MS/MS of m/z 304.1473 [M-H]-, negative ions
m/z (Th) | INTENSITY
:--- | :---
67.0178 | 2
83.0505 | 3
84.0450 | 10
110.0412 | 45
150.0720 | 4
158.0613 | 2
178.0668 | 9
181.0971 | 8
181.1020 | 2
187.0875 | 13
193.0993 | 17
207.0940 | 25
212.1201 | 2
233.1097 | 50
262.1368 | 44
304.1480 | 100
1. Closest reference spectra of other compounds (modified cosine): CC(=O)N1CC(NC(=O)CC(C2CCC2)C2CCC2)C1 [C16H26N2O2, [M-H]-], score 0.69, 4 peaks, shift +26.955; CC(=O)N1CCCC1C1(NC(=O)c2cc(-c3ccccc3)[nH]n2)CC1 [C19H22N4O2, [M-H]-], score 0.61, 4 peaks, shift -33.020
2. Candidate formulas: C11H23F4N3S (-1.0 ppm), C16H20FN3O2 (+2.0 ppm), C15H25ClFNO2 (-4.0 ppm), C11H23N5O3S (+7.9 ppm); 20 CHNOPSFCl formulas within 10 ppm
3. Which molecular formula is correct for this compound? C16H20FN3O2
4. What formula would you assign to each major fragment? 262.1368 C14H17FN3O-; 233.1097 C13H14FN2O-; 110.0412 C6H5FN-
5. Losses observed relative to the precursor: C2H2O (ketene) to 262.1368
6. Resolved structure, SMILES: CC(=O)N1CC(NC(=O)C2CCN(c3ccccc3F)C2)C1
7. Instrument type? Bruker timsTOF Pro 2
8. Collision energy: 20/40/60 eV combined
9. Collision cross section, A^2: 178.4
